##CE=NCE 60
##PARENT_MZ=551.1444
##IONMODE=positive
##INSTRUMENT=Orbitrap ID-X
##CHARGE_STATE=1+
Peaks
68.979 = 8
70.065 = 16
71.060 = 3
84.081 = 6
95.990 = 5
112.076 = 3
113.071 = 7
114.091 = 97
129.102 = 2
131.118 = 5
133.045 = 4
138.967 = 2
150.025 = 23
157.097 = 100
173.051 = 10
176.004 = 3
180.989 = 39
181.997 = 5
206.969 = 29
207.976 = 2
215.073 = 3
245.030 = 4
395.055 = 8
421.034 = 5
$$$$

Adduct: [M+H]+
Formula: C25H23FN8O2S2
Smiles: c1cc(-c2ccc(F)cc2)nn2c(Sc3ccc4nc(NC(=O)NCCN5CCOCC5)sc4c3)nnc12
